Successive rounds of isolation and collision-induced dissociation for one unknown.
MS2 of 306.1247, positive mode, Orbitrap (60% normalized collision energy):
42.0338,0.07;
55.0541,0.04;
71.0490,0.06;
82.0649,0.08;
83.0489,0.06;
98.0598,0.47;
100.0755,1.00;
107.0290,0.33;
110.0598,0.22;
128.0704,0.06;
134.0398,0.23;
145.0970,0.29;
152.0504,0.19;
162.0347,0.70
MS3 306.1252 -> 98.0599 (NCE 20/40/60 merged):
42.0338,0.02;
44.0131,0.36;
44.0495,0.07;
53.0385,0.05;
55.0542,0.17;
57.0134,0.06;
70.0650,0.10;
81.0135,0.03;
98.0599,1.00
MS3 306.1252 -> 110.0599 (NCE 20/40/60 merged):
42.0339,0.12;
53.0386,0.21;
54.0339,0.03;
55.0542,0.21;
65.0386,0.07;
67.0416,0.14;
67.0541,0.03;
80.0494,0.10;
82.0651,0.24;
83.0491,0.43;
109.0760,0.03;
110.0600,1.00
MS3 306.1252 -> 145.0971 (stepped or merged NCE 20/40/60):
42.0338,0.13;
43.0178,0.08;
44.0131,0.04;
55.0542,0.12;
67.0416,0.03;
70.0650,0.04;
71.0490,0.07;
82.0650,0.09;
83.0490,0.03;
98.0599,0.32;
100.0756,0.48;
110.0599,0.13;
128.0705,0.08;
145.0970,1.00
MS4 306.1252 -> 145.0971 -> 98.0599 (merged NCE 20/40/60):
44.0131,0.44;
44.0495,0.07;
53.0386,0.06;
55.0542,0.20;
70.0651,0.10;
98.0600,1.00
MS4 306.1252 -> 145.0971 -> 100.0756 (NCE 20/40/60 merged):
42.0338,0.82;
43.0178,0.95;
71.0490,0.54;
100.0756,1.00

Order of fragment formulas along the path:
C15H17FN3O3+ -(C10H9FN2O2)-> C5H8NO+
C15H17FN3O3+ -(C9H9FN2O2)-> C6H8NO+
C15H17FN3O3+ -(C9H4FNO)-> C6H13N2O2+ -(CH5NO)-> C5H8NO+
C15H17FN3O3+ -(C9H4FNO)-> C6H13N2O2+ -(CH3NO)-> C5H10NO+
The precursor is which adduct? [M+H]+. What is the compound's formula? C15H16FN3O3. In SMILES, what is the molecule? NC(=O)C1(O)CCN(C(=O)c2cc3c(F)cccc3[nH]2)CC1.
